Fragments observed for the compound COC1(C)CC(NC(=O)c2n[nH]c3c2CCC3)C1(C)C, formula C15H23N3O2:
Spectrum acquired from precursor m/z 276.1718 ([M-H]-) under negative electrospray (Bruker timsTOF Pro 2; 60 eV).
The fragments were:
m/z 105.0466 [100] [C6H5N2-] 107.0628 [67] [C6H7N2-] 133.0297 [55] 133.0261 [44] 77.0392 [9]
Ion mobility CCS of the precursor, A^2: 177.6
